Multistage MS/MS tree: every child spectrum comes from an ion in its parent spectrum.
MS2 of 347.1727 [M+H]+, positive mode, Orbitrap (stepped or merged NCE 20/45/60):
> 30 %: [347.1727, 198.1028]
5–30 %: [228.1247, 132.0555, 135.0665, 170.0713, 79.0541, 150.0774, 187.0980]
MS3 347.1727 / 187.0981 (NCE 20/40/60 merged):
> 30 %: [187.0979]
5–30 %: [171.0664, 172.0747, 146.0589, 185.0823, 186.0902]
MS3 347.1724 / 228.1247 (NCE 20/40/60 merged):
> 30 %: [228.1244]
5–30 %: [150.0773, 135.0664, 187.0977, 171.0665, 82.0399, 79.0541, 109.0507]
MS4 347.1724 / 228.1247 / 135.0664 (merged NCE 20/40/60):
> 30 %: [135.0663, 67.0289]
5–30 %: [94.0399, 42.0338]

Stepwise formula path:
C18H19N8+, minus C8H8N4 gives C10H11N4+
C18H19N8+, minus C6H5N3 gives C12H14N5+, minus C6H7N gives C6H7N4+
Which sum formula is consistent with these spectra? C18H18N8. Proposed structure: Cc1nnc2c(N3CCC4CN(c5ccc(C#N)cn5)CC43)nccn12.
